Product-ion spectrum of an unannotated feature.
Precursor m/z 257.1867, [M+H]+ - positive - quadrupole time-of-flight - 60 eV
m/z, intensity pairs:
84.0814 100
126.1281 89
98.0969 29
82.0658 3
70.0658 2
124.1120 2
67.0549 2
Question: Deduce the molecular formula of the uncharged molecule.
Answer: C13H24N2O3
Question: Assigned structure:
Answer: C(CN(C)C(=O)C1CCCCN1CCC)C(=O)O
Question: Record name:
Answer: 3-[N-methyl-1-(1-propylpiperidin-2-yl)formamido]propanoic acid
